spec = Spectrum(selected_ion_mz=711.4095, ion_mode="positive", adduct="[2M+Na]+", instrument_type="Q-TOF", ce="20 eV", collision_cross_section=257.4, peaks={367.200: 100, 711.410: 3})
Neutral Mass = 344.2100
Formula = C20H28N2O3
